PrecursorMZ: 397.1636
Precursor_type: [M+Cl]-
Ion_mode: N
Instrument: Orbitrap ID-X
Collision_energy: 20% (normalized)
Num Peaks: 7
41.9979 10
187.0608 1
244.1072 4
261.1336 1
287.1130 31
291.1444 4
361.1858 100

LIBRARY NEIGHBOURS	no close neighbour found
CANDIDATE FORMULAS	C17H30O8 (+0.4 ppm), C18H26N4O4 (-3.3 ppm), C14H22N10O2 (+4.1 ppm), C10H28ClFN8O3 (-4.1 ppm); 22 CHNOPSFCl formulas within 5 ppm
FORMULA	C18H26N4O4
FRAGMENTS	361.1858 C18H25N4O4-; 291.1444 C14H19N4O3-; 287.1130 C14H15N4O3-; 41.9979 CNO-
DIAGNOSTIC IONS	41.9979 = cyanate
RDBE	8
SMILES	CC(C)C(=O)Nc1ncccc1C(=O)NC1CN(C(=O)OC(C)(C)C)C1
NAME	tert-butyl 3-[2-(2-methylpropanamido)pyridine-3-amido]azetidine-1-carboxylate
